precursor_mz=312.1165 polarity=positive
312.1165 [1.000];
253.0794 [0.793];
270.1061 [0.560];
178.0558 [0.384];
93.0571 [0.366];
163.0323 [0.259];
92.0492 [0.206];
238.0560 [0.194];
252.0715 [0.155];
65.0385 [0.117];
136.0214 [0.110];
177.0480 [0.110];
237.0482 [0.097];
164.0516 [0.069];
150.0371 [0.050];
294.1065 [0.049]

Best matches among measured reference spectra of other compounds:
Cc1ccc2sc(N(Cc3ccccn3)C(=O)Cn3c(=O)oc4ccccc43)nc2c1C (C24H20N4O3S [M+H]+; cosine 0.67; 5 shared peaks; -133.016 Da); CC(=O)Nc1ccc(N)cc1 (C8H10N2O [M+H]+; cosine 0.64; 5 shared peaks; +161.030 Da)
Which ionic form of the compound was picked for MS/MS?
[M+H]+
Exact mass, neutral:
311.1092
Provide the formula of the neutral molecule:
C17H17N3OS
Sum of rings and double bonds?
11
Resolved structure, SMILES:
n1c(N(Cc2cccnc2)C(C)=O)sc2cc(C)c(C)cc12
Which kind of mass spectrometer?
Orbitrap ID-X, MSn scans merged into one pseudo-MS2
Collision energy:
stepped or merged NCE 20/40/45/60
